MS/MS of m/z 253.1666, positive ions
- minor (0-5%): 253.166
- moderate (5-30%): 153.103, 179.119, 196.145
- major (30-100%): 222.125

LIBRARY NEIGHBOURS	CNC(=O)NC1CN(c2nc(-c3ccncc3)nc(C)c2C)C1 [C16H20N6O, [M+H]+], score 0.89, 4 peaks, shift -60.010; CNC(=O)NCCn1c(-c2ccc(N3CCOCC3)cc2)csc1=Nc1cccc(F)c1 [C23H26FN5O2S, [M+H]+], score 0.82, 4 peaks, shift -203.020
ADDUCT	[M+H]+
FORMULA	C12H20N4O2
FRAGMENTS	222.125 C11H16N3O2+; 179.119 C10H15N2O+; 153.103 C8H13N2O+
SMILES	CNC(=O)NCC1CCCCN1Cc1ccon1
NAME	3-methyl-1-({1-[(1,2-oxazol-3-yl)methyl]piperidin-2-yl}methyl)urea
INSTRUMENT	Bruker timsTOF Pro 2
COLLISION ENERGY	20 eV
CCS	154.7
